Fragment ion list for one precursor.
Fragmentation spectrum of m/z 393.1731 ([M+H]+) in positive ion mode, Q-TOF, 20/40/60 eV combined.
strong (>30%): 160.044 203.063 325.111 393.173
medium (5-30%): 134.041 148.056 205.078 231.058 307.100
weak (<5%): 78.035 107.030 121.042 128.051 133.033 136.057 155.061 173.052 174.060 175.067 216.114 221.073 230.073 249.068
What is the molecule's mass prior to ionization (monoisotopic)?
392.1649
m/z 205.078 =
C11H10FN2O+
State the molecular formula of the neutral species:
C22H21FN4O2
Structure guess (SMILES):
Cc1cc(=O)c(C(=O)N(c2ccccn2)C2CCCC2)nn1-c1ccccc1F
